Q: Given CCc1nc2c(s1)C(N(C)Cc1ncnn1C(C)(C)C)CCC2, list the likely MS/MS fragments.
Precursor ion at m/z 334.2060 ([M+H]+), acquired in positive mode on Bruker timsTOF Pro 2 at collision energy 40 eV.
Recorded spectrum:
77.039 3
82.066 2
111.027 35
113.081 3
126.039 2
151.098 19
164.052 6
166.069 100
168.065 7
168.085 3
178.070 2
209.111 13
